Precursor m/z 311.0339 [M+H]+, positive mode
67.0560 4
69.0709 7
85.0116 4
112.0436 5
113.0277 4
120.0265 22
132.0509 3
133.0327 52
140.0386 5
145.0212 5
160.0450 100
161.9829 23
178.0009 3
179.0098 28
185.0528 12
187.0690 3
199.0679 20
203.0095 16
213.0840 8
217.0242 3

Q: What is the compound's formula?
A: C10H12F2N2O3S2
Q: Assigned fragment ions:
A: 203.0095 C7H5F2N2OS+; 161.9829 C5H2F2NOS+; 145.0212 C5H3F2N2O+; 133.0327 C5H9O2S+; 69.0709 C5H9+
Q: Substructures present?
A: sulfone; thioether; pyrimidine
Q: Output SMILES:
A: O=S1(=O)CC(CCSc2nc(O)cc(C(F)F)n2)C1
Q: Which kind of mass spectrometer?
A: Bruker timsTOF Pro 2
Q: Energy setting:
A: 40 eV
Q: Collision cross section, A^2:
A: 161.9
